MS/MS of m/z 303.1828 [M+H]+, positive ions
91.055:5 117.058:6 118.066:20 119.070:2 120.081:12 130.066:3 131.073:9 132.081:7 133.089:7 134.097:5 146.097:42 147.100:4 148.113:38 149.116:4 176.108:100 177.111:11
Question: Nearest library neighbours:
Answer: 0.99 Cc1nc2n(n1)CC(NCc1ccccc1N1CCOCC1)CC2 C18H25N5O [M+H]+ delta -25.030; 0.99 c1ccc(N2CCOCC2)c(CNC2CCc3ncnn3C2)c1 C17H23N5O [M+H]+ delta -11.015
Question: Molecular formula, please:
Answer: C16H22N4O2
Question: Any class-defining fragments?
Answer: 91.055 = benzyl/tropylium
Question: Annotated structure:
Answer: Cc1nnc(CN(C)Cc2ccccc2N2CCOCC2)o1
Question: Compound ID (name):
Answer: methyl[(5-methyl-1,3,4-oxadiazol-2-yl)methyl]{[2-(morpholin-4-yl)phenyl]methyl}amine
Question: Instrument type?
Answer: Bruker timsTOF Pro 2
Question: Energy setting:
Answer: 40 eV
Question: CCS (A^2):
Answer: 165.4
